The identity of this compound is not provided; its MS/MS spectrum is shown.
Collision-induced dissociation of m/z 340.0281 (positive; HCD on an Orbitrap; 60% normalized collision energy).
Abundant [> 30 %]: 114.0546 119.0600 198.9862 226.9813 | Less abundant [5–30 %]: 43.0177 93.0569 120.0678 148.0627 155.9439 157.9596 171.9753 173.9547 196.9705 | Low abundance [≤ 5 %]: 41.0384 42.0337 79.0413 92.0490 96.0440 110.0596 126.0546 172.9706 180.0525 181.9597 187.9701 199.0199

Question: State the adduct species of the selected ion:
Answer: [M+H]+
Question: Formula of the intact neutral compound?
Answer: C13H14BrN3O3
Question: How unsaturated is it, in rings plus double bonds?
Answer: 8
Question: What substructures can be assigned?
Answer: amide; pyridine; aryl bromide
Question: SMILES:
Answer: CN(C(=O)COCc1cc(C)on1)c1ccc(Br)cn1
